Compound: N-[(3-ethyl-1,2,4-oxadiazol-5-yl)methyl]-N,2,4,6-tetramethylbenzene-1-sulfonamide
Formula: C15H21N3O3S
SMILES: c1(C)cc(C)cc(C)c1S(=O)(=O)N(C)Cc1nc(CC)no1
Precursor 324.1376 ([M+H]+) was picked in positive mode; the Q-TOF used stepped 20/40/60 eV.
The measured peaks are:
{"mz": 119.0860, "i": 100.0};{"mz": 91.0545, "i": 25.6};{"mz": 183.0478, "i": 14.3};{"mz": 104.0622, "i": 6.2};{"mz": 117.0701, "i": 6.1};{"mz": 77.0385, "i": 5.6};{"mz": 103.0544, "i": 5.1};{"mz": 226.0898, "i": 3.9};{"mz": 204.0438, "i": 3.8};{"mz": 147.0921, "i": 3.3};{"mz": 324.1373, "i": 3.0};{"mz": 115.0546, "i": 2.7};{"mz": 79.0539, "i": 2.5};{"mz": 93.0700, "i": 2.2}
CCS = 171.9
